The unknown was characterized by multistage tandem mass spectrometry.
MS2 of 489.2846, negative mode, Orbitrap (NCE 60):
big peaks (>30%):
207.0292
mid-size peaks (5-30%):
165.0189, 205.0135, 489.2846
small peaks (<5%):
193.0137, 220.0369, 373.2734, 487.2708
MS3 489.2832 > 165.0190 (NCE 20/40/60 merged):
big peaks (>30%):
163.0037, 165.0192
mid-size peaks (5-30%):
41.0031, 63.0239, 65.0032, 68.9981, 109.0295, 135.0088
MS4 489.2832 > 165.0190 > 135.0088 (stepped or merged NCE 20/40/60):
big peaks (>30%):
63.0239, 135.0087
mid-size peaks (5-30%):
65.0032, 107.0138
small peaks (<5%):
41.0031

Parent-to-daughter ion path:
C28H41O7- -(C20H36O3)-> C8H5O4- -(CH2O)-> C7H3O3-
1. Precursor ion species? [M-H]-
2. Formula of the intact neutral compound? C28H42O7
3. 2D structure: CC(C)CC(c1c(O)c(C=O)c(O)c(C=O)c1O)C1CCC(C)(O)C2CC(C(C)(C)O)CCC12C
4. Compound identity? Macrocarpal J
